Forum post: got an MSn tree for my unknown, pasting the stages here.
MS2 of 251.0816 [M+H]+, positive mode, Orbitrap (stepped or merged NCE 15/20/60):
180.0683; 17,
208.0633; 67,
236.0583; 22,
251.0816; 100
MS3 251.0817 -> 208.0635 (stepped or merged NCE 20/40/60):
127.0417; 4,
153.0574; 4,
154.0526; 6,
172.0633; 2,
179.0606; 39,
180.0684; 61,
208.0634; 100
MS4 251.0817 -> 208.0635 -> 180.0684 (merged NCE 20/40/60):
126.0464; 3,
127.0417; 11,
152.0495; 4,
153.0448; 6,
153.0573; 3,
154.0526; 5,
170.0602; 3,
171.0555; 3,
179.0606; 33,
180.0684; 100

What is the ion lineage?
C15H11N2O2+ -(C2H3O)-> C13H8N2O+ -(CO)-> C12H8N2+
FORMULA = C15H10N2O2
NP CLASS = Alkaloids / Tryptophan alkaloids
SMILES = COc1ccc2c3ccnc4ccc(=O)n(c2c1)c43
NAME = 9-Methoxycanthin-6-one
MAIN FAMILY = Simaroubaceae
